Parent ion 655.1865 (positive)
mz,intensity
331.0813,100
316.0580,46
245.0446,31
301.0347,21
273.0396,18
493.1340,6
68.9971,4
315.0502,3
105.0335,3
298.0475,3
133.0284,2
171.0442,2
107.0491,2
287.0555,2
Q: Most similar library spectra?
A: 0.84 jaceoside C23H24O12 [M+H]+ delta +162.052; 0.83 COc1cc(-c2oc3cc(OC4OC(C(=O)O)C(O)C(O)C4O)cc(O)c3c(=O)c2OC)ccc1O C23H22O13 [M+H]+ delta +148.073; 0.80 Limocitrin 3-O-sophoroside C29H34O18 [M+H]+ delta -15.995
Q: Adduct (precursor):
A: [M+H]+
Q: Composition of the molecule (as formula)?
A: C29H34O17
Q: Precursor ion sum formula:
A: C29H35O17+
Q: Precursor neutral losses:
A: C6H10O5 (an anhydrohexose) to 493.1340
Q: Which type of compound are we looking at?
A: Isoflavonoids / Isoflavonoid O-glycosides
Q: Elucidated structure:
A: COc1cc2occ(-c3ccc(OC4OC(COC5OC(CO)C(O)C(O)C5O)C(O)C(O)C4O)c(O)c3)c(=O)c2c(OC)c1O
Q: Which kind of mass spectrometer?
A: Orbitrap ID-X, MSn scans merged into one pseudo-MS2
Q: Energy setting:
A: stepped or merged NCE 15/20/40/60
